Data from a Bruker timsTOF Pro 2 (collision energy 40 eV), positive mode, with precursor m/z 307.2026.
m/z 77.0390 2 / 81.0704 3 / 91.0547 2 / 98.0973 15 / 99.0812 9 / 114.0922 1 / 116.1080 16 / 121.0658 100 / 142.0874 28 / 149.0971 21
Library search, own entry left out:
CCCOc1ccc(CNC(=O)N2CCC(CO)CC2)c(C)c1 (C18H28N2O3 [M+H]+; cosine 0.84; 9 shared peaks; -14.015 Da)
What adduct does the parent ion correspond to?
[M+H]+
Candidate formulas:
C16H31ClO3 (-2.8 ppm), C17H26N2O3 (+3.2 ppm), C15H23FN6 (-4.9 ppm), C22H26O (-9.9 ppm); 15 CHNOPSFCl formulas within 10 ppm
Empirical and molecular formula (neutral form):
C17H26N2O3
MS2 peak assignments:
149.0971 C10H13O+; 142.0874 C7H12NO2+; 121.0658 C8H9O+
Diagnostic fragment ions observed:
77.0390 = phenyl
What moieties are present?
alcohol; urea; benzene ring; pyrrolidine
Best-matching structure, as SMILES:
CCOc1ccc(CNC(=O)N2CCCC2(C)CO)cc1C
